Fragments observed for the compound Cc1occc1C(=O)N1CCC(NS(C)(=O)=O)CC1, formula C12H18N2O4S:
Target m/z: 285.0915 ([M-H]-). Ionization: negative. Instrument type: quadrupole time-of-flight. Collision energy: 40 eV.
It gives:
moz: [177.070, 120.012, 93.997, 124.040, 78.973, 63.963, 78.986, 152.071, 104.990, 285.091, 81.036]
i: [100, 93, 83, 49, 43, 28, 21, 19, 5, 4, 4]
assignment: ["C6H13N2O2S-", "C3H6NO2S-", "CH4NO2S-", "C6H6NO2-", "HNO2S-", "O2S-", "CH3O2S-", "C8H10NO2-", "C2H3NO2S-", "C12H17N2O4S-", "C5H5O-"]
